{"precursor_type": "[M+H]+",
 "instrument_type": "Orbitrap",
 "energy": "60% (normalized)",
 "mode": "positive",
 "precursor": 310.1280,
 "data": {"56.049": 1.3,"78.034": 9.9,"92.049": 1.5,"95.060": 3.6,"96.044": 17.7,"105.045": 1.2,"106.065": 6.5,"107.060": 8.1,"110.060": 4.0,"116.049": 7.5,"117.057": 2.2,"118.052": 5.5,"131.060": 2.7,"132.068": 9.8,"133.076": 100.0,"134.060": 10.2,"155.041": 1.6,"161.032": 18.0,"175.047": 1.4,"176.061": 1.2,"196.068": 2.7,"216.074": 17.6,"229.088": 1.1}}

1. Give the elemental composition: C14H14F3N5
2. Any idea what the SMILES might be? c1ccnc(N2CC(Nc3cc(C(F)(F)F)nc(C)n3)C2)c1
3. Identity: 2-methyl-N-[1-(pyridin-2-yl)azetidin-3-yl]-6-(trifluoromethyl)pyrimidin-4-amine
